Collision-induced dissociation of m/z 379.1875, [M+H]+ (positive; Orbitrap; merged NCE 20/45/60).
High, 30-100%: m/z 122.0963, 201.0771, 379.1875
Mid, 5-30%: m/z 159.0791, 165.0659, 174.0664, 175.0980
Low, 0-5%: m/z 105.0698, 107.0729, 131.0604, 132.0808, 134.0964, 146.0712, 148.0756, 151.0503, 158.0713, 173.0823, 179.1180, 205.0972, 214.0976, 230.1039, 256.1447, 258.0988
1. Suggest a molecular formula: C20H22N6O2
2. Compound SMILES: Cc1cccc(C)c1NC(=O)CNC(=O)NCc1ccnc(-n2ccnc2)c1
